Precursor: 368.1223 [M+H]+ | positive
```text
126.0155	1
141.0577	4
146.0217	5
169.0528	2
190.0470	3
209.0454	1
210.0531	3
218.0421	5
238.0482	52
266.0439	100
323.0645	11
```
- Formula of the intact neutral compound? C17H16F3N3O3
- Structural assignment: CN(C)C(=O)CNC(=O)c1ccc(Oc2ccc(C(F)(F)F)cn2)cc1
- Instrument: Bruker timsTOF Pro 2
- CE: stepped 20/40/60 eV
- Collision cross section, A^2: 264.6
